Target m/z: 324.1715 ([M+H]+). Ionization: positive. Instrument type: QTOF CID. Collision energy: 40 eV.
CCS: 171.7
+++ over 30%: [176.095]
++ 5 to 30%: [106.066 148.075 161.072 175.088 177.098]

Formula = C19H21N3O2
Smiles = CC(=O)Nc1ccccc1CN1CCN2CCOc3cccc1c32
